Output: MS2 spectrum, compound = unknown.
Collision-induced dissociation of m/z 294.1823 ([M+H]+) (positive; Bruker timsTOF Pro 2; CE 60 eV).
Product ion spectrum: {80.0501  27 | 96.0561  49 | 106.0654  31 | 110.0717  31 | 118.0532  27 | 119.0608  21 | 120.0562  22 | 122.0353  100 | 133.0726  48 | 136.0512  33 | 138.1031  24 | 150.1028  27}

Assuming [M+H]+, subtracting the adduct gives 294.1823 - 1.0073 = 293.1750 Da for the neutral.
14 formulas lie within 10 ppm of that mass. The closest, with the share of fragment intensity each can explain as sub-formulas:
C15H23N3O3 +3.7 ppm, 89%
C13H20FN7 -4.8 ppm, 59%
C9H24N7O2P +7.2 ppm, 47%
C10H21F2N7O -8.7 ppm, 36%
C8H20FN9O2 +9.0 ppm, 47%
Evidence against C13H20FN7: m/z 136.0512 is matched only by C6H6N3O+ from C15H23N3O3.
Looks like C15H23N3O3 is the answer: fragments fit, +3.7 ppm, RDBE 6.
Candidate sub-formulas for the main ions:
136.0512 C6H6N3O+, loss of C9H18O2
122.0353 C5H4N3O+, loss of C10H20O2
110.0717 C5H8N3+, loss of C10H16O3
106.0654 C7H8N+, loss of C8H16N2O3
96.0561 C4H6N3+, loss of C11H18O3
Annotated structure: 3-ethoxy-N-[5-(oxan-4-yl)-1H-pyrazol-3-yl]cyclobutane-1-carboxamide (C15H23N3O3), N(C(=O)C1CC(OCC)C1)c1cc(C2CCOCC2)[nH]n1
